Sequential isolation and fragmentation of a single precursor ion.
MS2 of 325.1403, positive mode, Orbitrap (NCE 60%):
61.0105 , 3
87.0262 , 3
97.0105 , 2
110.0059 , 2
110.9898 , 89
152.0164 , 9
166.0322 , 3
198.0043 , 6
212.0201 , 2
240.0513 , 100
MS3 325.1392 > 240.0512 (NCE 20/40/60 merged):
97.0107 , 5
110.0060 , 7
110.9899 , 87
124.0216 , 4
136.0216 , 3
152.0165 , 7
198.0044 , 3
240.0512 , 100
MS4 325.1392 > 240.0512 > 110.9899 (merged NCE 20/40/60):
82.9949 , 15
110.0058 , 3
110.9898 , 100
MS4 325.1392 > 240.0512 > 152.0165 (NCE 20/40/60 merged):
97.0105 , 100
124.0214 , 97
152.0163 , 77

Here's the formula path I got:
C16H25N2OS2+ -(C5H11N)-> C11H14NOS2+ -(C6H11NS)-> C5H3OS+
C16H25N2OS2+ -(C5H11N)-> C11H14NOS2+ -(C4H8S)-> C7H6NOS+
Q: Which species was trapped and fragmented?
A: [M+H]+
Q: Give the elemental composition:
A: C16H24N2OS2
Q: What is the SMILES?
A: C1CSCC(CN2CCCCC2)N(C(=O)c2cccs2)C1
